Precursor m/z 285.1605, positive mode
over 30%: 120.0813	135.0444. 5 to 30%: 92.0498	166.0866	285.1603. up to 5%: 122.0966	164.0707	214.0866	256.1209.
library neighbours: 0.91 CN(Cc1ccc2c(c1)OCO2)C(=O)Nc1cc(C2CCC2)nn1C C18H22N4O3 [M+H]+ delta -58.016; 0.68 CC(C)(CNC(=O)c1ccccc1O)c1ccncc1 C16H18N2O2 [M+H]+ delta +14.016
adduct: [M+H]+
neutral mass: 284.1525
formula: C17H20N2O2
precursor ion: C17H21N2O2+
groups: carboxylic acid; tertiary amine; benzene ring; pyridine
smiles: c1cc(C(CC)N(C)Cc2cccc(C(=O)O)c2)ccn1
instrument: Bruker timsTOF Pro 2
collision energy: 20 eV
ccs: 171.1
